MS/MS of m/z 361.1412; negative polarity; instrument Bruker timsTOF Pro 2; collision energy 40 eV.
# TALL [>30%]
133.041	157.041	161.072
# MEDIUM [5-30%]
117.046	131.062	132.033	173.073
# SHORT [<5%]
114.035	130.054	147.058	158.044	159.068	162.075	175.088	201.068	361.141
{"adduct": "[M-H]-", "neutral_mass": "362.1491", "formula": "C19H18N6O2", "rdbe": "14", "groups": "amide; benzene ring; imidazole", "smiles": "CCn1c(=O)n(CC(=O)Nc2cccc(-n3ccnn3)c2)c2ccccc21"}
